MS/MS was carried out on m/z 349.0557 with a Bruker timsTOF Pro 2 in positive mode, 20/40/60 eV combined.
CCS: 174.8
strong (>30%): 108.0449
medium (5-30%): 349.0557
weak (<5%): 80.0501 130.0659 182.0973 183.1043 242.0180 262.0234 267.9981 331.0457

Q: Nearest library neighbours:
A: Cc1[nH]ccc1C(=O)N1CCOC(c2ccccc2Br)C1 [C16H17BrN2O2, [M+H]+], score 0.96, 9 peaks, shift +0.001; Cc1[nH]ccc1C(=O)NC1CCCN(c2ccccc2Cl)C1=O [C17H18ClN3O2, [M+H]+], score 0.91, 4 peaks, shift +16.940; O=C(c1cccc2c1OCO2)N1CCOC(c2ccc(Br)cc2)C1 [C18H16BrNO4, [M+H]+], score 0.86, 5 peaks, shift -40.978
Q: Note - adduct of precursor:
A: [M+H]+
Q: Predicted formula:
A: C16H17BrN2O2
Q: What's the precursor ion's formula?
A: C16H18BrN2O2+
Q: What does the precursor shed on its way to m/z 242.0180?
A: C6H5NO
Q: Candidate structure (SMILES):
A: Cc1[nH]ccc1C(=O)N1CCOC(c2cccc(Br)c2)C1
